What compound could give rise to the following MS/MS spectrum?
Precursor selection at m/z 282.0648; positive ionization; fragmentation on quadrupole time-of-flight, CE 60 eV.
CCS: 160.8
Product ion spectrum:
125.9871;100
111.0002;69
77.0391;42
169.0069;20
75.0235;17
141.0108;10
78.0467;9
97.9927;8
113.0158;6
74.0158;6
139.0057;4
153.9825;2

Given [M+H]+, one obtains M = 282.0648 - 1.0073 = 281.0575 Da.
Mass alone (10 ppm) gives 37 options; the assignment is C12H12ClN3O3, error +2.9 ppm, RDBE 8.
Annotated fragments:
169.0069 C8H6ClO2+, loss of C4H7N3O
141.0108 C7H6ClO+, loss of C5H7N3O2
111.0002 C6H4Cl+, loss of C6H9N3O3
97.9927 C5H3Cl+, loss of C7H10N3O3
78.0467 C6H6+, loss of C6H7ClN3O3
77.0391 C6H5+, loss of C6H8ClN3O3; phenyl
75.0235 C6H3+, loss of C6H10ClN3O3
Give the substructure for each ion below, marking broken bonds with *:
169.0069 *C(=O)c1ccc(OC)c(Cl)c1
141.0108 *c1ccc(OC)c(Cl)c1
111.0002 *c1ccc(*)c(Cl)c1
The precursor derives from 3-chloro-N-(4-ethyl-1,2,5-oxadiazol-3-yl)-4-methoxybenzamide (C12H12ClN3O3), SMILES CCc1nonc1NC(=O)c1ccc(OC)c(Cl)c1.
